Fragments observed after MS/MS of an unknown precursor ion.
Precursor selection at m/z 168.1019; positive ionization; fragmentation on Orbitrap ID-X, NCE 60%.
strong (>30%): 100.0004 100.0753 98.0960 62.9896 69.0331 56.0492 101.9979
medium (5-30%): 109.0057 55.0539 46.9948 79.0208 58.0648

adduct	[M+H-H2O]+
formula	C9H15NO3
smiles	CC(CC(=O)O)N1CCCCC1=O
name	3-(2-oxopiperidin-1-yl)butanoic acid
